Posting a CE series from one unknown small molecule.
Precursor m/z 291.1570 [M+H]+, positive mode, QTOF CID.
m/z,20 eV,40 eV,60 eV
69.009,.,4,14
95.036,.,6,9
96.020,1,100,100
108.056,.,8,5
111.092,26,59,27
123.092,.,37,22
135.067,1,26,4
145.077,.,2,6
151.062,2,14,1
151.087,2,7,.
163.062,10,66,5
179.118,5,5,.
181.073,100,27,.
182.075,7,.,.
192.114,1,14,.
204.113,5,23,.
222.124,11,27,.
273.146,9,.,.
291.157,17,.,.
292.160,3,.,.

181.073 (C7H9N4O2+) dominates at low energy and 96.020 (C3H2N3O+) at high energy.
1. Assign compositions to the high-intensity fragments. 222.124 C11H16N3O2+; 204.113 C11H14N3O+; 192.114 C10H14N3O+; 181.073 C7H9N4O2+; 163.062 C7H7N4O+; 151.062 C6H7N4O+; 135.067 C6H7N4+; 123.092 C7H11N2+
2. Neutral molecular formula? C13H18N6O2
3. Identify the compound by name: N-[(2R,3S)-2-(1,3,5-trimethyl-1H-pyrazol-4-yl)oxolan-3-yl]-1H-1,2,4-triazole-3-carboxamide
4. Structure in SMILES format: Cc1nn(C)c(C)c1C1OCCC1NC(=O)c1nc[nH]n1
